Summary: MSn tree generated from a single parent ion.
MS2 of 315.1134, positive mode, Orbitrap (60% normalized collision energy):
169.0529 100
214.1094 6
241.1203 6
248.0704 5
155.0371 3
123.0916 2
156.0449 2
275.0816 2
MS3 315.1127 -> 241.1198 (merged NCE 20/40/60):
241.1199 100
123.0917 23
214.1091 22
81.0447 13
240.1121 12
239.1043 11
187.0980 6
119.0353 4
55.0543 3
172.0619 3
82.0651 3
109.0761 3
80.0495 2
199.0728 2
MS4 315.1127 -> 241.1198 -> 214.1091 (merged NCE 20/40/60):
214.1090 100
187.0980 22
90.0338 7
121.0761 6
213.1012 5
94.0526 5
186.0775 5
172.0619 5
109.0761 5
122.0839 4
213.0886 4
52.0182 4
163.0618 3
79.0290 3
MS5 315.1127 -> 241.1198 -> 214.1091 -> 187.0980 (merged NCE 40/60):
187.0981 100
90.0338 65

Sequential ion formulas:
C15H16ClN6+ -(C3H3Cl)-> C12H13N6+ -(CHN)-> C11H12N5+ -(CHN)-> C10H11N4+
1. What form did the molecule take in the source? [M+H]+
2. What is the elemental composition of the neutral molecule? C15H15ClN6
3. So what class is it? Organonitrogen compounds / Amines
4. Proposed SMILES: C#CCN(C)c1c(C#N)cnn1-c1nn2c(c1Cl)CCCC2
5. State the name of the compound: Pyraclonil
